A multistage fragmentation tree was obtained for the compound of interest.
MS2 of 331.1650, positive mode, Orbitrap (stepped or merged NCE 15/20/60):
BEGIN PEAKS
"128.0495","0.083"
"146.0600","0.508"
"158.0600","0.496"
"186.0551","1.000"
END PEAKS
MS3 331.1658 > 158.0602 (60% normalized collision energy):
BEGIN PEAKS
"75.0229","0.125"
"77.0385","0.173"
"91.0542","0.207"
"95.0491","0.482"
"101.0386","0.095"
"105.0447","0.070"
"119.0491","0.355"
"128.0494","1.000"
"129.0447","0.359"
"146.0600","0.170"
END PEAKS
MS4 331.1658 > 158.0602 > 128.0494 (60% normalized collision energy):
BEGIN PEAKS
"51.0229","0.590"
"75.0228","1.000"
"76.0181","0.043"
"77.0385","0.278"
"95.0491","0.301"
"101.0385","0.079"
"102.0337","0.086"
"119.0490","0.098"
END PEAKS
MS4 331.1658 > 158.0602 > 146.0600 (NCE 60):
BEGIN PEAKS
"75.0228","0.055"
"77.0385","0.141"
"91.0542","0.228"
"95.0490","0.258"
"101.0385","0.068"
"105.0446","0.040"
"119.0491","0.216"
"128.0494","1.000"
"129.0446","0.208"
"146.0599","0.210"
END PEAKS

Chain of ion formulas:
C18H23N2O4+ -(C8H15NO3)-> C10H8NO+ -(CH2O)-> C9H6N+
C18H23N2O4+ -(C8H15NO3)-> C10H8NO+ -(C)-> C9H8NO+
1. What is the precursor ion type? [M+H]+
2. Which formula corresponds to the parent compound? C18H22N2O4
3. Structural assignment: CCC(CC)(NC(=O)Cn1ccc2ccccc2c1=O)C(=O)OC
